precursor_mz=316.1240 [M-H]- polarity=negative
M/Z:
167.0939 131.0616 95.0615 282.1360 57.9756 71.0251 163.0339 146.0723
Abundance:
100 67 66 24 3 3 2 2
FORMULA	C15H19N5OS
RDBE	9
SMILES	Cc1cccc(NC(=S)NNC(=O)Cn2nc(C)cc2C)c1
NAME	2-[(3,5-dimethyl-1H-pyrazol-1-yl)acetyl]-N-(3-methylphenyl)hydrazinecarbothioamide
INSTRUMENT	Orbitrap ID-X
COLLISION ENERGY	NCE 30
